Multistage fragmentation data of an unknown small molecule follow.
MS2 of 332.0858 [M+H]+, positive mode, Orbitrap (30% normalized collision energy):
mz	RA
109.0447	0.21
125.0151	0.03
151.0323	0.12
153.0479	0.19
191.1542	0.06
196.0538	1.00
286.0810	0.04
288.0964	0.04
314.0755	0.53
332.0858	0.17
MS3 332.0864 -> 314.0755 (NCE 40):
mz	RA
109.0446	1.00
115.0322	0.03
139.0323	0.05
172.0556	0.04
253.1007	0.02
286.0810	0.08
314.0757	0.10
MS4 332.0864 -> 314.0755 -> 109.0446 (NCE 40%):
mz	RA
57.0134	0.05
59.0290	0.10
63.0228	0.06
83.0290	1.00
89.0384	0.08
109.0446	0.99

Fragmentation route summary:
C16H15FN3O2S+ -(H2O)-> C16H13FN3OS+ -(C9H7N3OS)-> C7H6F+
- What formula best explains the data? C16H14FN3O2S
- Resolved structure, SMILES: Cc1nc2scc(C)n2c(=O)c1NC(=O)Cc1ccc(F)cc1
